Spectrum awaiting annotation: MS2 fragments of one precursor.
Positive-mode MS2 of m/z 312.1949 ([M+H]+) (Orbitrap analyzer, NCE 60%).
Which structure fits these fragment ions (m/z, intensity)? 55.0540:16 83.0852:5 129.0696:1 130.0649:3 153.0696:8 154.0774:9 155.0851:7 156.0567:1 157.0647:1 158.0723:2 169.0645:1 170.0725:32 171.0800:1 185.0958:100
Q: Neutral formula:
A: C20H25NO2
Q: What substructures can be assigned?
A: amide; methoxy; benzene ring
Q: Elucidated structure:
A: COc1ccc2cc(C(C)C(=O)NC3CCCCC3)ccc2c1
